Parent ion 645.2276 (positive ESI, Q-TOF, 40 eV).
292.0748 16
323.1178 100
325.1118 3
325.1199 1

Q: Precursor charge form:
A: [2M+H]+
Q: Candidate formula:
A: C14H18N4O3S
Q: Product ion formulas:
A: 292.0748 C13H14N3O3S+
Q: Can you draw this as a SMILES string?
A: CNS(=O)(=O)c1cc(C(=O)NCCc2cccnc2)n(C)c1
